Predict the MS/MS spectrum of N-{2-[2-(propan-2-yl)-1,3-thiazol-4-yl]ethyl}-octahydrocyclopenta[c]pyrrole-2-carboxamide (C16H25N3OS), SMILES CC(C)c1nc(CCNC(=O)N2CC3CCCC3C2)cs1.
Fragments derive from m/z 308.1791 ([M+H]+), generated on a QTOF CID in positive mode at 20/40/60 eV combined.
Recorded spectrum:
m/z          intensity
-------------------------
85.0112      0.03
95.0861      0.09
112.1128     0.16
138.0380     0.07
139.0458     0.14
154.0695     0.30
197.0757     1.00
308.1796     0.16
